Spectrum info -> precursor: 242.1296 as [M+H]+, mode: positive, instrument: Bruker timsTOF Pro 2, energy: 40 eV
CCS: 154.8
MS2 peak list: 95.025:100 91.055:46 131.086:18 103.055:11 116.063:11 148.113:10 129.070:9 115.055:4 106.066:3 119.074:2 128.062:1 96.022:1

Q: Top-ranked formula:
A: C14H15N3O
Q: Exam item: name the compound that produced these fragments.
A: N-[(1-phenylcyclopropyl)methyl]-1H-pyrazole-3-carboxamide
Q: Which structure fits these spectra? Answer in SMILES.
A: O=C(NCC1(c2ccccc2)CC1)c1cc[nH]n1
